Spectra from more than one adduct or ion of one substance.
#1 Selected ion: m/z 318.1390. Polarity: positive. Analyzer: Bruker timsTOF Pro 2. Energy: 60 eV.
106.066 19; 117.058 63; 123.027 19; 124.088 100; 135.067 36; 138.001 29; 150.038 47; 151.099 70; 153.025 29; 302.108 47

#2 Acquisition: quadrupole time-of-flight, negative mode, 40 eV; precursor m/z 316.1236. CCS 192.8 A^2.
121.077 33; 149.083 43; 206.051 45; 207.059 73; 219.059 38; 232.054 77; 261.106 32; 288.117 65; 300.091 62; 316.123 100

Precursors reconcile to 317.1317 from 318.1390 as [M+H]+; 317.1309 from 316.1236 as [M-H]-.
Provide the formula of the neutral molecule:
C15H19N5OS
Annotate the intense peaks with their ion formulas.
from the [M+H]+ precursor, 302.108 C14H16N5OS+, 124.088 C6H10N3+
Structure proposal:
[nH]1c(Cc2nc3scc(C(C)C)c3c(=O)[nH]2)nnc1C(C)C
